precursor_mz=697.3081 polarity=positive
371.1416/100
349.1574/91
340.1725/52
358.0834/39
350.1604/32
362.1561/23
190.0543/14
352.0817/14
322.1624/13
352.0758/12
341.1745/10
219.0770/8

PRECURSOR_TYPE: [2M+H]+
Give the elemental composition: C18H24N2O3S
Looking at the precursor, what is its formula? C36H49N4O6S2+
Determine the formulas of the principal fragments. 190.0543 C7H12NO3S+
Which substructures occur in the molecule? sulfone; urea; benzene ring; pyrrolidine
Report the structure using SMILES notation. CS(=O)(=O)CC1CCN(C(=O)NCC2C3Cc4ccccc4C23)C1
Which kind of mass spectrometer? Bruker timsTOF Pro 2
Which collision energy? stepped 20/40/60 eV
Collision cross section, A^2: 247.5
